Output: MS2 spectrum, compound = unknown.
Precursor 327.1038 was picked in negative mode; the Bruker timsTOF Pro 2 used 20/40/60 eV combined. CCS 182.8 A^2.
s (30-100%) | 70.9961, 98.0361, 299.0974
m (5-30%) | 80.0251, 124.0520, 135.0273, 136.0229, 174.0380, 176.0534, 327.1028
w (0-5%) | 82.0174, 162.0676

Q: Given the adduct [M-H]-, what is the neutral mass? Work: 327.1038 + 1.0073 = 328.1111 Da.
Got 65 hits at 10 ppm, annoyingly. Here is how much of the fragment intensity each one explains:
C15H16N6OS +1.4 ppm, 100%
C12H17FN6O2S -2.1 ppm, 100%
C13H21N4O2PS -3.7 ppm, 100%
Rather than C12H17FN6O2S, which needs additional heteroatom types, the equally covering C15H16N6OS is selected (+1.4 ppm, RDBE 11).
Formulas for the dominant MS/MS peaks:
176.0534 C10H10NS-, loss of C5H5N5O
174.0380 C10H8NS-, loss of C5H7N5O
Suggested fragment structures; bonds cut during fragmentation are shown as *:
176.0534 *c1sc(-c2ccccc2)nc1C
174.0380 *c1sc(-c2ccccc2)nc1C
All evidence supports C15H16N6OS with the connectivity Cc1nc(-c2ccccc2)sc1C(C)NC(=O)Cn1cnnn1.
